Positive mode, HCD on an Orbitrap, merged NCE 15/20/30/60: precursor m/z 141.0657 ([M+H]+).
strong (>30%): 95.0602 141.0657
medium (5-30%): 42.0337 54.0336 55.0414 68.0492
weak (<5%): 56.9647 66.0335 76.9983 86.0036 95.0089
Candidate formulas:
C6H8N2O2 (-1.1 ppm)
Elemental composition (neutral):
C6H8N2O2
Key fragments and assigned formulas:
95.0602 C5H7N2+
Report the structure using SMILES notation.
c1(CC(=O)O)cnn(C)c1
